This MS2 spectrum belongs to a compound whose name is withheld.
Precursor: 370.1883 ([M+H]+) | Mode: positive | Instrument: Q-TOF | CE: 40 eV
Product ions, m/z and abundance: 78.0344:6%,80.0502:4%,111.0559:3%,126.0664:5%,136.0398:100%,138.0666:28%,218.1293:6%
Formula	C19H23N5O3
Smiles	COc1ncccc1C(=O)NC1CC12CCN(c1nccn(C)c1=O)CC2
Name	2-methoxy-N-[6-(4-methyl-3-oxo-3,4-dihydropyrazin-2-yl)-6-azaspiro[2.5]octan-1-yl]pyridine-3-carboxamide
